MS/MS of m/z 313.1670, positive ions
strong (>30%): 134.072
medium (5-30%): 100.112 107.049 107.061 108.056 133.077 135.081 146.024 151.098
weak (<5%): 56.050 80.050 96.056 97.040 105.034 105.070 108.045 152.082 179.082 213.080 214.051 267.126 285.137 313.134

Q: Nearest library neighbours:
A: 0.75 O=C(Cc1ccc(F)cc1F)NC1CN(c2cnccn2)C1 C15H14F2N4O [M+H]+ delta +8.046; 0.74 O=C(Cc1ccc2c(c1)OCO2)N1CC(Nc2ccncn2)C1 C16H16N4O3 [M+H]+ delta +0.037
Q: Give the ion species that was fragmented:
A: [M+H]+
Q: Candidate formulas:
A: C14H29FO2S2 (+1.4 ppm), C17H20N4O2 (+3.5 ppm), C11H22F2N4O4 (-3.8 ppm), C13H25FO7 (+4.1 ppm), C9H25ClN8S (-4.5 ppm); 14 CHNOPSFCl formulas within 5 ppm
Q: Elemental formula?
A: C17H20N4O2
Q: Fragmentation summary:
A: 135.081 C9H11O+; 134.072 C7H8N3+; 108.056 C5H6N3+; 107.061 C6H7N2+; 107.049 C7H7O+
Q: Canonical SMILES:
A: N1(c2cnccn2)CC(NC(=O)Cc2ccc(OCC)cc2)C1
Q: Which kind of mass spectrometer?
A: Orbitrap ID-X
Q: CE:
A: 45% (normalized)
